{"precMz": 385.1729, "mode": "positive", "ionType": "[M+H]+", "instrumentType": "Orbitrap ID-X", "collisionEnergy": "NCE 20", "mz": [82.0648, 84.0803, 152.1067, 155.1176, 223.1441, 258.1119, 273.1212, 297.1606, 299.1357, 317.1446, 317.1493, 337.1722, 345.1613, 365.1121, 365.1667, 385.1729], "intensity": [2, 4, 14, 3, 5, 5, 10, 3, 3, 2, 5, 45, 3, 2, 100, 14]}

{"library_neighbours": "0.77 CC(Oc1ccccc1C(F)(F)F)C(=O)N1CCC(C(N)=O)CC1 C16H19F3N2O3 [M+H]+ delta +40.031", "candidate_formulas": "C19H23F3N2O3 (-1.2 ppm), C10H26ClN10O2P (-2.6 ppm), C27H25Cl (+3.0 ppm), C11H26Cl2N10O (-3.1 ppm); 49 CHNOPSFCl formulas within 5 ppm", "formula": "C19H23F3N2O3", "diagnostic_ions": "84.0803 = tetrahydropyridinium (piperidine type)", "smiles": "CC(Oc1ccccc1C(F)(F)F)C(=O)N1CCC(NC(=O)C2CC2)CC1", "name": "N-(1-{2-[2-(trifluoromethyl)phenoxy]propanoyl}piperidin-4-yl)cyclopropanecarboxamide"}
